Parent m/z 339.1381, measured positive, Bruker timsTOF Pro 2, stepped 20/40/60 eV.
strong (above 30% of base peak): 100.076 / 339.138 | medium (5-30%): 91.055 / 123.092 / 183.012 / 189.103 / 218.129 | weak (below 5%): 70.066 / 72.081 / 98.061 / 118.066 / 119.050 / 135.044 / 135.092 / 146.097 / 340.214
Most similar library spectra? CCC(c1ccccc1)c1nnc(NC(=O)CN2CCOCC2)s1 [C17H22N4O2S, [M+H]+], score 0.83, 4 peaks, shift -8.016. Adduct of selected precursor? [M+H]+. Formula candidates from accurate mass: C16H19F5O2 (+0.9 ppm), C16H22N2O4S (+2.4 ppm), C15H27ClO4S (-3.1 ppm), C15H25F2O2PS (+8.1 ppm); 68 CHNOPSFCl formulas within 10 ppm. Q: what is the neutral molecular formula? C16H22N2O4S. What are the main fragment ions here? 183.012 C8H7O3S+; 123.092 C7H11N2+; 100.076 C5H10NO+; 91.055 C7H7+; 70.066 C4H8N+. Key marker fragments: 100.076 = methylene-morpholinium; 91.055 = benzyl/tropylium. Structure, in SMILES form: O=S(=O)(c1cccc2c1OCC2)N1CC(CN2CCOCC2)C1.
